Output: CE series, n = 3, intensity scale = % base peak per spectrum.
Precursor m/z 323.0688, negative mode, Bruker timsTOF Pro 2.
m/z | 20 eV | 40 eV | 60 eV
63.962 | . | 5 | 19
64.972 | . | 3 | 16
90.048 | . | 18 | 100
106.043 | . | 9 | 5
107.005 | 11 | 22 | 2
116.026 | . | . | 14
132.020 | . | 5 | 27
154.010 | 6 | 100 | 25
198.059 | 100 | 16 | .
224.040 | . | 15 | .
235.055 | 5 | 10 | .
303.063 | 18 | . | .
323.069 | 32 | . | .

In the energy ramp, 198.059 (C9H12NO2S-) starts as the base peak and 90.048 (C7H6-) ends as it.
Question: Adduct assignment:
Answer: [M-H]-
Question: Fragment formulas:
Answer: 303.063 C12H13F2N2O3S-, 235.055 C11H11N2O2S-, 224.040 C10H10NO3S-, 198.059 C9H12NO2S-, 116.026 C8H4O-, 90.048 C7H6-, 64.972 HO2S-, 63.962 O2S-
Question: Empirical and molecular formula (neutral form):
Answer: C12H15F3N2O3S
Question: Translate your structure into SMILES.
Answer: CCNS(=O)(=O)c1ccc(CC(=O)NCC(F)(F)F)cc1
